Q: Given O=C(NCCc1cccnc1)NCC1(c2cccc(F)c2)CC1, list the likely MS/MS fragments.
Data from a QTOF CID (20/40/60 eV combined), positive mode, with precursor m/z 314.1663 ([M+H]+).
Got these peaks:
mass_to_charge <- c(314.1673, 106.0660, 149.0727, 109.0457, 166.1025, 93.0582, 121.0457, 78.0342)
i <- c(1.00, 0.99, 0.97, 0.49, 0.45, 0.31, 0.09, 0.08)
label <- c("C18H21FN3O+", NA, "C8H9N2O+", "C7H6F+", "C10H13FN+", NA, "C8H6F+", "C5H4N+")
CCS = 167.0
